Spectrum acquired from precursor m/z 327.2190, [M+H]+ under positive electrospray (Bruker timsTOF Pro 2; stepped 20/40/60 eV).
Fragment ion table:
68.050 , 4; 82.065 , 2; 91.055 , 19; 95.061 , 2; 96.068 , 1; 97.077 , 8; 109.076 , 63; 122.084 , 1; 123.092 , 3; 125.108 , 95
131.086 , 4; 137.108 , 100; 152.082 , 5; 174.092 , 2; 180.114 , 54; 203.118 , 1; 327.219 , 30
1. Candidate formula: C19H26N4O
2. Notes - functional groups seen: urea; benzene ring; pyrazole
3. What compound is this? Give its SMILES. c1cccc(C2C(C)CN2C(=O)NCc2c(C)nn(CC)c2C)c1
4. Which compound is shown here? N-[(1-ethyl-3,5-dimethyl-1H-pyrazol-4-yl)methyl]-3-methyl-2-phenylazetidine-1-carboxamide
